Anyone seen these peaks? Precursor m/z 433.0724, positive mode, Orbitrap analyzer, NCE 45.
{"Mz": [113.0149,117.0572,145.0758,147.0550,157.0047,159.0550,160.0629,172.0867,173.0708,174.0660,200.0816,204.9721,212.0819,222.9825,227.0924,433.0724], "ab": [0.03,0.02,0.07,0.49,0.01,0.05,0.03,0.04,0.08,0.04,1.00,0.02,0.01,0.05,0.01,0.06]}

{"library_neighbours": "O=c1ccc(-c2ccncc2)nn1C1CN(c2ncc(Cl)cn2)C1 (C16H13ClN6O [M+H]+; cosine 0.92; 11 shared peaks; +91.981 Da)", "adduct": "[M+H]+", "neutral_mass": "432.0659", "formula": "C19H17ClN4O4S", "rdbe": "13", "smiles": "COc1ccc(Cl)cc1S(=O)(=O)N1CC(n2nc(-c3ccncc3)ccc2=O)C1"}
